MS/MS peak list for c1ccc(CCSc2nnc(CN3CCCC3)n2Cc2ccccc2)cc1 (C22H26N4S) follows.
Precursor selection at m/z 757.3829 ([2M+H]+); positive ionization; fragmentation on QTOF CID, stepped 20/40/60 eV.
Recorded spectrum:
{"mass_to_charge": [84.081,91.055,287.130,308.122,379.196], "rel": [27,2,5,4,100]}
Ion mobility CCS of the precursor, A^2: 276.6
